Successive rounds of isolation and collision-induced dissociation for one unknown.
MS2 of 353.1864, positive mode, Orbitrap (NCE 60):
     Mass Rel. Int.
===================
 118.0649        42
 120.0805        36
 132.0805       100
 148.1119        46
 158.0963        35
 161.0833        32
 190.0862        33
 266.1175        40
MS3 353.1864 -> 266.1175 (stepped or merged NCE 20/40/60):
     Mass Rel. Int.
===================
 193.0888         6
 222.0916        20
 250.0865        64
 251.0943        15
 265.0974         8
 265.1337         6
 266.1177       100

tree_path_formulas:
C21H25N2O3+ -(C4H9NO)-> C17H16NO2+
Adduct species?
[M+H]+
What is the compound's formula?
C21H24N2O3
What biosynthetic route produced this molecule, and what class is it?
Alkaloids > Tryptophan alkaloids
Inferred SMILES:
COc1cc2c(cc1OC)N1C(=O)CC34C=CCN5CCC2C(CC3)C514
